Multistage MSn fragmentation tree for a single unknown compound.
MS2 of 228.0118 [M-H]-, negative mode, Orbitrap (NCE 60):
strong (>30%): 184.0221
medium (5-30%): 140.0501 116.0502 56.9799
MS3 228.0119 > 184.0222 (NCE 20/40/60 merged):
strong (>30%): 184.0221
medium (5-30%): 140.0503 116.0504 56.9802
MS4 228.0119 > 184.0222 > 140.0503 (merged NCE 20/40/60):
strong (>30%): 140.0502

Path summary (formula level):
C12H6NO2S- -(CO2)-> C11H6NS- -(CS)-> C10H6N-
- So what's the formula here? C12H7NO2S
- Any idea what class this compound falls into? Organoheterocyclic compounds > Quinolines and derivatives
- Canonical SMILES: O=C(O)c1cc2cc3ccccc3nc2s1
